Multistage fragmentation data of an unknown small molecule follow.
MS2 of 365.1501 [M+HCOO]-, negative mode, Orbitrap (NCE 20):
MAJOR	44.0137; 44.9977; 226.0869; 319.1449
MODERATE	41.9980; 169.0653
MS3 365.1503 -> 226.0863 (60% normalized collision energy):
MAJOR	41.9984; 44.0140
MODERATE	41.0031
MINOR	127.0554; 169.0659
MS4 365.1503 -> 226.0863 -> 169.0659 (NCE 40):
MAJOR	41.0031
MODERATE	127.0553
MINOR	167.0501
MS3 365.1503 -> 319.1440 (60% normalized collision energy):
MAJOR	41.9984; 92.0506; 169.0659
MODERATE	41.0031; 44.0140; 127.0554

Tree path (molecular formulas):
C21H21N2O4- -(C7H9NO2)-> C14H12NO2- -(C2H3NO)-> C12H9O-
C21H21N2O4- -(CH2O2)-> C20H19N2O2-
1. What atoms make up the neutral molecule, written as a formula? C20H20N2O2
2. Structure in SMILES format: c1cccc2cccc(C(O)CCNC(=O)Nc3ccccc3)c12
